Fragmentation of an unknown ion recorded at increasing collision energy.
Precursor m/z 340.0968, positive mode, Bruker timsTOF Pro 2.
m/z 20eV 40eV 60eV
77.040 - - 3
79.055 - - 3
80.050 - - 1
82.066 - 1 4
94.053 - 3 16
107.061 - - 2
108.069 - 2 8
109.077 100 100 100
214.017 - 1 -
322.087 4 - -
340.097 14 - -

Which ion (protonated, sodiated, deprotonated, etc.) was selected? [M+H]+
Peak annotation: 109.077 C6H9N2+; 94.053 C5H6N2+
Assigned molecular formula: C14H17N3O5S
Structure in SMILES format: CCc1cc(CNS(=O)(=O)c2ccc(C(=O)O)c(OC)c2)[nH]n1
